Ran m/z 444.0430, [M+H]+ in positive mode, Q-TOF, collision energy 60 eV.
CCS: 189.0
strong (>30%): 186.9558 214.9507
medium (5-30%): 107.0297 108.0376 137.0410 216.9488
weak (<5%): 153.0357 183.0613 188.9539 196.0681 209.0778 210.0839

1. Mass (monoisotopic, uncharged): 443.0344
2. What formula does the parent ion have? C19H18BrF3NO3+
3. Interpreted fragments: 214.9507 C8H5BrFO+, 186.9558 C7H5BrF+, 107.0297 C7H4F+
4. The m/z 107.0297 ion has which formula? C7H4F+
5. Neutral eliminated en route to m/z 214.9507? C11H13F2NO2
6. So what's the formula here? C19H17BrF3NO3
7. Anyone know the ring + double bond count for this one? 10
8. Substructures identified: amide; benzene ring; morpholine; aryl fluoride; aryl bromide
9. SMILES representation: Cc1ccc(F)c(C(=O)N2CCOC(c3cccc(OC(F)F)c3)C2)c1Br
10. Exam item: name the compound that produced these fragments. 4-(2-bromo-6-fluoro-3-methylbenzoyl)-2-[3-(difluoromethoxy)phenyl]morpholine
